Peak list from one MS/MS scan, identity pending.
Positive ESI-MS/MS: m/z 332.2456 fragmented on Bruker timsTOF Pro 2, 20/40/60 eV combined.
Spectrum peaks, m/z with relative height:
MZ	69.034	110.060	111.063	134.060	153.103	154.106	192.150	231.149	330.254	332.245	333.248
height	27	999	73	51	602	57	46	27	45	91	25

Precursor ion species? [M+H]+. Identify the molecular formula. C18H29N5O. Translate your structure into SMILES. Cc1nc(CN(C)CC2CCCN(C)C2c2cnn(C)c2)oc1C.
